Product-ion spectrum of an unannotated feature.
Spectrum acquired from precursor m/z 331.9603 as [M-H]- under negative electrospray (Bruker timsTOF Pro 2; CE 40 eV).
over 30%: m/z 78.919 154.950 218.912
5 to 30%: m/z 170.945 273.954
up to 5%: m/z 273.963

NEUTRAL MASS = 332.9670
PRECURSOR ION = C11H11BrNO4S-
FRAGMENTS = 218.912 C6H4BrO2S-; 154.950 C6H4Br-; 78.919 Br-
DIAGNOSTIC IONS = 78.919 = bromide
FORMULA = C11H12BrNO4S
RDBE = 6
GROUPS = carboxylic acid; sulfonamide; benzene ring; aryl bromide
SMILES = C=CCN(CC(=O)O)S(=O)(=O)c1ccc(Br)cc1
